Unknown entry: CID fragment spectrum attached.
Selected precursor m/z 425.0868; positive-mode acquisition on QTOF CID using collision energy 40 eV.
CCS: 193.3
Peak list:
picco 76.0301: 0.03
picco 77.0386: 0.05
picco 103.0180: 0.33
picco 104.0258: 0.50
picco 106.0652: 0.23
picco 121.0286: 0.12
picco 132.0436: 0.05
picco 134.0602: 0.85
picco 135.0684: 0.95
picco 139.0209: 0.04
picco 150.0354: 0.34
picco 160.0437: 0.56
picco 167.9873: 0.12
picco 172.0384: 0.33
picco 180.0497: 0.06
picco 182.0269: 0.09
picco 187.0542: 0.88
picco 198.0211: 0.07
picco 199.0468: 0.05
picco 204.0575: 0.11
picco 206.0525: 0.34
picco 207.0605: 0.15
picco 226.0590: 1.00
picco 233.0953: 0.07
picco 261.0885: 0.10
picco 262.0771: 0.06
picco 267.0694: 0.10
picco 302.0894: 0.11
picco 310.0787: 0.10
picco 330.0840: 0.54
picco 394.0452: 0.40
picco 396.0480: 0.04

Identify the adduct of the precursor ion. [M+H]+
Give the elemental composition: C18H15F3N4O3S
Annotation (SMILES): CNC(=O)c1ccc(S(=O)(=O)Nc2cnn(-c3ccccc3)c2C(F)(F)F)cc1
